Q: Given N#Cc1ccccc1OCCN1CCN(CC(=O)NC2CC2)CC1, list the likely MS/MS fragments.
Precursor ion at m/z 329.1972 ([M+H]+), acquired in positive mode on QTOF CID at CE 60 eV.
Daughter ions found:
over 30%: 83.061 97.077 98.084 146.060
5 to 30%: 68.050 70.066 82.066 84.082 91.055 111.092 120.045 125.108 201.103
up to 5%: 69.058 118.065 119.050
CCS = 179.2
